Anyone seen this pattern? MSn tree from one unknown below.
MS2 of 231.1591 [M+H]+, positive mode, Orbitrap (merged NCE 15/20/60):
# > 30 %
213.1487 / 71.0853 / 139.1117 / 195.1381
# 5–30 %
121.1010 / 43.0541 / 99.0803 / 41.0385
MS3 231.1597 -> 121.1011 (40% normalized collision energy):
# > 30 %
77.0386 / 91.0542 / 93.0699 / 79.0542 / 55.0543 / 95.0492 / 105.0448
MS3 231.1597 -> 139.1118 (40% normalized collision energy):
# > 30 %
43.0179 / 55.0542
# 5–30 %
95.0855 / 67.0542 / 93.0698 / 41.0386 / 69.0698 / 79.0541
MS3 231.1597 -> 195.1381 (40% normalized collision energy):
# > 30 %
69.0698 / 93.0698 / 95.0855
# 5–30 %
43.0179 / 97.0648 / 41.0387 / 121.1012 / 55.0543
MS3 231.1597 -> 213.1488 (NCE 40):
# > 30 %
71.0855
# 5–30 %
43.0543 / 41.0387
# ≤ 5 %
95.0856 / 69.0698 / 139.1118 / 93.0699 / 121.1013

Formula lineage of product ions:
C12H23O4+ -(C3H10O4)-> C9H13+
C12H23O4+ -(C3H8O3)-> C9H15O+
C12H23O4+ -(H4O2)-> C12H19O2+
C12H23O4+ -(H2O)-> C12H21O3+
Q: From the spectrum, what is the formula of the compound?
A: C12H22O4
Q: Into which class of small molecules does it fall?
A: Oxolanes
Q: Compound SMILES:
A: CCC(O)C(C)C1CCC(C(C)C(=O)O)O1
